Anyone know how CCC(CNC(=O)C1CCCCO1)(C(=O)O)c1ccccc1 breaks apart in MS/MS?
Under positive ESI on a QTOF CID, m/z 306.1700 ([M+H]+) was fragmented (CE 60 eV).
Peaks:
    67.0548;0.13
    85.0652;0.64
    91.0546;1.00
    103.0548;0.05
    106.0656;0.07
    115.0547;0.08
    116.0624;0.20
    119.0729;0.10
    128.0616;0.05
    129.0700;0.11
    131.0858;0.18
    148.1124;0.10
